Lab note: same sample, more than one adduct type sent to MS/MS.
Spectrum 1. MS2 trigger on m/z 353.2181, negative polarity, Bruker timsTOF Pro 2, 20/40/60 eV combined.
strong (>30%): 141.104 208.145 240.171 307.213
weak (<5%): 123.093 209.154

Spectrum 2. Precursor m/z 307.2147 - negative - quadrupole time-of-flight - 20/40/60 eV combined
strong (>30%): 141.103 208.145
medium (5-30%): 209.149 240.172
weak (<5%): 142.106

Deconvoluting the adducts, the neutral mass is 308.2199 from 353.2181 as [M+HCOO]-, 308.2220 from 307.2147 as [M-H]-.
Which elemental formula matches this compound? C16H28N4O2
Assigned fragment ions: from the [M+HCOO]- precursor, 307.213 C16H27N4O2-, 240.171 C12H22N3O2-, 208.145 C11H18N3O-, 141.104 C7H13N2O-
Annotated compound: 3-{[(2-cyano-2-methylethyl)carbamoyl]methyl}-N-(2-methylpropyl)piperidine-1-carboxamide
Which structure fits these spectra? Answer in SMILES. CC(C)CNC(=O)N1CCCC(CC(=O)NCC(C)C#N)C1
